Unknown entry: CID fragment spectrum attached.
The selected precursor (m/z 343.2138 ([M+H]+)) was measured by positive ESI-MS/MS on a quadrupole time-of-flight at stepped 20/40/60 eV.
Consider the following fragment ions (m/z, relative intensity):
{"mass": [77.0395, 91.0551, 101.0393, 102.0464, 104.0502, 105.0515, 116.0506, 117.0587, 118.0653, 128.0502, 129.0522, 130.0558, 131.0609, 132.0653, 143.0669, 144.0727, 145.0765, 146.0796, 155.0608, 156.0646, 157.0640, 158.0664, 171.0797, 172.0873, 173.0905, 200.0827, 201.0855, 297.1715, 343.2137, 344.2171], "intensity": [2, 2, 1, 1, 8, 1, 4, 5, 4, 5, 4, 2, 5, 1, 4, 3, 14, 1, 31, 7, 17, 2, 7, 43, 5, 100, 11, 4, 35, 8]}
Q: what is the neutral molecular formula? C19H26N4O2
What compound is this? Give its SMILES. n1(C)cc(Nc2cccc(C(=O)N3CCCC(COCC)C3)c2)cn1
